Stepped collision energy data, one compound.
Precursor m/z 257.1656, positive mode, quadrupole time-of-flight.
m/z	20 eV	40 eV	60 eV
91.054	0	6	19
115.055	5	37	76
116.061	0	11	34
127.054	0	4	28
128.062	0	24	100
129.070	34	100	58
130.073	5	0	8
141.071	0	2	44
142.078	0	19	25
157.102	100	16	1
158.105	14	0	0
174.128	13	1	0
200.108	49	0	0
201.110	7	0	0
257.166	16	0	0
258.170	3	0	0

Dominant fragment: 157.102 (C12H13+) at low energy, 128.062 (C10H8+) at high energy.
Question: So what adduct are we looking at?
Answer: [M+H]+
Question: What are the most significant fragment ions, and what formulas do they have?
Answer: 200.108 C13H14NO+, 174.128 C12H16N+, 157.102 C12H13+, 142.078 C11H10+, 141.071 C11H9+, 129.070 C10H9+, 128.062 C10H8+, 127.054 C10H7+
Question: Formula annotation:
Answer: C16H20N2O
Question: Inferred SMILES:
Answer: O=C(NCC1CC12CCc1ccccc12)NC1CC1
